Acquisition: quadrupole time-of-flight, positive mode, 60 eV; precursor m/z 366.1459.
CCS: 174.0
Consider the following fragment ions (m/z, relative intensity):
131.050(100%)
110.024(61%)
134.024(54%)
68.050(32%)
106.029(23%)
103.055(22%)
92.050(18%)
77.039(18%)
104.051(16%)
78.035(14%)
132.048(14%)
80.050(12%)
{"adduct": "[M+H]+", "formula": "C20H19N3O4", "fragments": "134.024 C7H4NO2+, 131.050 C9H7O+, 110.024 C5H4NO2+", "groups": "amide; benzene ring; pyrrolidine; furan", "smiles": "CNC(=O)c1ncoc1C1C2CC1N(C(=O)Cc1cc3ccccc3o1)C2", "name": "5-{2-[2-(1-benzofuran-2-yl)acetyl]-2-azabicyclo[2.1.1]hexan-5-yl}-N-methyl-1,3-oxazole-4-carboxamide"}
